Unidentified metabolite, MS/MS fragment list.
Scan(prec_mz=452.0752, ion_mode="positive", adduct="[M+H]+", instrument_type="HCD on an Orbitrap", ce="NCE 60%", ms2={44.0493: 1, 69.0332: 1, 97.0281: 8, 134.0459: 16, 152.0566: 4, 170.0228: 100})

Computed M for [M+H]+: 452.0752 - 1.0073 = 451.0679
Taking C13H18ClN7O7S from the 165 candidates at 5 ppm (+0.5 ppm error, RDBE 8).
Given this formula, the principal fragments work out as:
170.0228 C5H5ClN5+, loss of C8H14N2O7S
134.0459 C5H4N5+, loss of C8H15ClN2O7S
97.0281 C5H5O2+, loss of C8H14ClN7O5S
Substructures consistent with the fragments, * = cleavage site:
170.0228 *n1cnc2c(N)nc(Cl)nc21
134.0459 *c1nc(N)c2ncn(*)c2n1
It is Ascamycin, C13H18ClN7O7S; SMILES string CC(N)C(=O)NS(=O)(=O)OCC1OC(n2cnc3c(N)nc(Cl)nc32)C(O)C1O.
